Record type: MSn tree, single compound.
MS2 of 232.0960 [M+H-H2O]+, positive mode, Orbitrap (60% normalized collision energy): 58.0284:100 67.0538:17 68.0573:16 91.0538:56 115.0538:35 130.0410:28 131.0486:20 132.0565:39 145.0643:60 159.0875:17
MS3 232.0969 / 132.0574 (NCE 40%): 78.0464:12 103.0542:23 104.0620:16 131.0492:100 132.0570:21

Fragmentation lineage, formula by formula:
C13H14NO3+, minus C4H6NO2 gives C9H8O+
Q: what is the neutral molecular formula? C13H15NO4
2D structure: COc1ccc(C2C(C(=O)O)CC(=O)N2C)cc1
